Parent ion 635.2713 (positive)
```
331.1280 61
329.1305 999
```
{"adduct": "[2M+Na]+", "formula": "C16H22N2O2S", "instrument": "Bruker timsTOF Pro 2", "collision_energy": "20/40/60 eV combined", "ccs": "247.0"}
